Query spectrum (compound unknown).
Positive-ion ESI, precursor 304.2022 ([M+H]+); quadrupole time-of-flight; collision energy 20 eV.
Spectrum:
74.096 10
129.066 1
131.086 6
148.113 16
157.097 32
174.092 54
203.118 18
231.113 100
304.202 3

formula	C17H25N3O2
smiles	CCN(CC)C(=O)CNC(=O)N1CCC(c2ccccc2)C1
